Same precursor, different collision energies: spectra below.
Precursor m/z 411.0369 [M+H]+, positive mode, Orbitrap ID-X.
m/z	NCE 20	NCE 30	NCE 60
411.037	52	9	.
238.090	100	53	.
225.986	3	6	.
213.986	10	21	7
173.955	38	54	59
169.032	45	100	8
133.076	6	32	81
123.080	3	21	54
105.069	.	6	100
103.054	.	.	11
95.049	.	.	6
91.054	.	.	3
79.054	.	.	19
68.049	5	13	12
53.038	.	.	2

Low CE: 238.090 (C12H16NO2S+) most intense. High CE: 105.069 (C8H9+) most intense.
Fragments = 238.090 C12H16NO2S+; 213.986 C8H9BrNO+; 173.955 C5H5BrNO+; 169.032 C8H9O2S+; 133.076 C8H9N2+; 105.069 C8H9+; 103.054 C8H7+; 68.049 C4H6N+
Formula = C17H19BrN2O3S
Smiles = Cc1ccc(S(=O)(=O)N2CCC(Oc3ncccc3Br)C2)cc1C
